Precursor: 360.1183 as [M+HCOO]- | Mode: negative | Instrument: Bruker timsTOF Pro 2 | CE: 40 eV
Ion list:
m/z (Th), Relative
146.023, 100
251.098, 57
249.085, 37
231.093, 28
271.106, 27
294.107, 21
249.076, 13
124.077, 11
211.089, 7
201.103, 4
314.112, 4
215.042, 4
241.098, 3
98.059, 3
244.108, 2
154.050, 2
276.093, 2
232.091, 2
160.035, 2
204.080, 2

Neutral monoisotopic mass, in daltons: 315.1195
Proposed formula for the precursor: C15H17F3N3O4-
Which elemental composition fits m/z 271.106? C13H14F3N2O-
Provide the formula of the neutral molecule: C14H16F3N3O2
Predicted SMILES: CC1CCC(C(N)=O)CN1C(=O)c1ccc(C(F)(F)F)nc1
